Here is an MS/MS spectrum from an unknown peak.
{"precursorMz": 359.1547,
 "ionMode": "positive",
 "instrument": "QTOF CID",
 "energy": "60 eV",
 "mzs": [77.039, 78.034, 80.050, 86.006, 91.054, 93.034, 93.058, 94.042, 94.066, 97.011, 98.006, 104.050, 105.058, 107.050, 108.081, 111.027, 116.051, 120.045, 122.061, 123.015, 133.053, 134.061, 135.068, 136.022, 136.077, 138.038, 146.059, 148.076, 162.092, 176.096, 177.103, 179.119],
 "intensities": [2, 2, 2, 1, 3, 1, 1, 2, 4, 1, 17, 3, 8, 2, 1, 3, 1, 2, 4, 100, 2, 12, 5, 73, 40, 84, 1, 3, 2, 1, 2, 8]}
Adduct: [M+H]+
Formula: C18H22N4O2S
Groups: phenol; aniline nitrogen; urea; benzene ring; piperazine; thiazole
Smiles: O=C(NC(c1nccs1)C1CC1)N1CCN(c2cccc(O)c2)CC1
Name: N-[cyclopropyl(1,3-thiazol-2-yl)methyl]-4-(3-hydroxyphenyl)piperazine-1-carboxamide
